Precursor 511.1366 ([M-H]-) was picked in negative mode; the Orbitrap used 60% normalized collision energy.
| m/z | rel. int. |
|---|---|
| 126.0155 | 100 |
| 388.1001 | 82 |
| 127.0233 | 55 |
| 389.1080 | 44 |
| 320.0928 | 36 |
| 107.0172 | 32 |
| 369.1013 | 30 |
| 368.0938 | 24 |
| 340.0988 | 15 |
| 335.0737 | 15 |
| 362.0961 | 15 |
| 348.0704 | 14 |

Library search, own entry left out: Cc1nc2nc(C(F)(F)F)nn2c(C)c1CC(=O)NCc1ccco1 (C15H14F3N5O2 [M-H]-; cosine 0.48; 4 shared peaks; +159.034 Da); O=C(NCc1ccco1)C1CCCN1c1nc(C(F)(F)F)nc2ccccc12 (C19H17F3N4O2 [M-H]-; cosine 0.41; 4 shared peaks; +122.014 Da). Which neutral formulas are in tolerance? C24H22F2N6O3S (-0.7 ppm), C18H22ClFN10O5 (-1.6 ppm), C17H25ClF3N8O3P (+2.1 ppm), C29H27F3OS2 (-3.3 ppm), C16H26F6N6O2S2 (-4.7 ppm); 250 CHNOPSFCl formulas within 5 ppm. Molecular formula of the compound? C24H22F2N6O3S. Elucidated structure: c1nc(C2CC2)ncc1-c1cnc2[nH]cc(C(=O)c3c(F)ccc(NS(=O)(=O)N(C)CC)c3F)c2c1.
